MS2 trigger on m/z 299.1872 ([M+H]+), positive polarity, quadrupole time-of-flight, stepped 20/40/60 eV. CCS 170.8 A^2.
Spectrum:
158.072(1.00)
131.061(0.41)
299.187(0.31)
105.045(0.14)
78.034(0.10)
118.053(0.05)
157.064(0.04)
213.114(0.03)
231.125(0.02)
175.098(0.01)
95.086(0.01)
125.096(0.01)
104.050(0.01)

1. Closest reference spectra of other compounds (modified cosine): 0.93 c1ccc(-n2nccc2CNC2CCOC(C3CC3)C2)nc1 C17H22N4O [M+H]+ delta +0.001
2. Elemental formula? C17H22N4O
3. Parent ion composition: C17H23N4O+
4. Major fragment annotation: 158.072 C9H8N3+; 131.061 C8H7N2+; 118.053 C7H6N2+; 105.045 C6H5N2+; 78.034 C5H4N+
5. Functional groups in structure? secondary amine; pyridine; pyrazole
6. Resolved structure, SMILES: c1ccc(-n2nccc2CNC2CCOC3(CCC3)C2)nc1
